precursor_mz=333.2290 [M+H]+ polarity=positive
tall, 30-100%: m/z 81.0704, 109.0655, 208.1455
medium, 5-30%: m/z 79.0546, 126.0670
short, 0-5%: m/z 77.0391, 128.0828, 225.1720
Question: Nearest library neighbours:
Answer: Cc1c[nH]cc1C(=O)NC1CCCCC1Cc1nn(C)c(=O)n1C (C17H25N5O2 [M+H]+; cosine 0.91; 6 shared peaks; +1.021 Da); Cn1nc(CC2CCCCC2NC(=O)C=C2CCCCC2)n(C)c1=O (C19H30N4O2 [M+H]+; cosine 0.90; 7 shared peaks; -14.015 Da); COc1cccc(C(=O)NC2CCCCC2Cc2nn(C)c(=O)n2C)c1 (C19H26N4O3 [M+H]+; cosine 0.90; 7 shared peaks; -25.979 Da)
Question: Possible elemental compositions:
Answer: C18H28N4O2 (+1.5 ppm), C15H29FN4O3 (-1.9 ppm), C11H25FN10O (+6.1 ppm); 15 CHNOPSFCl formulas within 10 ppm
Question: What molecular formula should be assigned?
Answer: C18H28N4O2
Question: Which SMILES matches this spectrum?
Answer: Cn1nc(CC2CCCCC2NC(=O)C=C2CCCC2)n(C)c1=O
Question: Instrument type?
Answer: Bruker timsTOF Pro 2
Question: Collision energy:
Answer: 40 eV
Question: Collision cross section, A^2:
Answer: 188.0
